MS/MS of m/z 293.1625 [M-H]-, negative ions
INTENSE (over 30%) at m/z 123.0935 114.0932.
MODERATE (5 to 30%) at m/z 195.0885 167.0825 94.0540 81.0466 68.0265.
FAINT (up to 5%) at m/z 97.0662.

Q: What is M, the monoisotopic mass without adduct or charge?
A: 294.1692
Q: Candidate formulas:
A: C14H22N4O3 (+2.0 ppm), C12H27N2O4P (-3.6 ppm), C9H23ClN8O (+4.9 ppm), C14H22F4N2 (-7.3 ppm); 13 CHNOPSFCl formulas within 10 ppm
Q: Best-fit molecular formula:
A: C14H22N4O3
Q: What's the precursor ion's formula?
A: C14H21N4O3-
Q: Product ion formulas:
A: 195.0885 C8H11N4O2-, 114.0932 C6H12NO-, 94.0540 C5H6N2-, 81.0466 C4H5N2-, 68.0265 C2H2N3-
Q: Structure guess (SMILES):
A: CC(C)CCC(=O)NC1CC(C(=O)O)CC1n1ccnn1
Q: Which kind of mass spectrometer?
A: Bruker timsTOF Pro 2
Q: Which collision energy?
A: 40 eV
Q: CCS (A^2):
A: 171.2
